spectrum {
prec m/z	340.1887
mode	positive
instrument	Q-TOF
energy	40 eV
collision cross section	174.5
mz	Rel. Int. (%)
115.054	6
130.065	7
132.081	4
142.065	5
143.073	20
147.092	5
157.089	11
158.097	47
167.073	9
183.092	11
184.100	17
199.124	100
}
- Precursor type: [M+H]+
- Deduce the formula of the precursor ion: C17H22N7O+
- Fragmentation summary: 199.124 C13H15N2+; 184.100 C12H12N2+; 183.092 C12H11N2+; 167.073 C12H9N+
- Precursor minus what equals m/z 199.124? C4H7N5O
- Write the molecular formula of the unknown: C17H21N7O
- What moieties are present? amide; benzene ring; pyrazole
- Structure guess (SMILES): Cc1ccccc1-n1nc(C)c(CN(C)C(=O)Cn2cnnn2)c1C
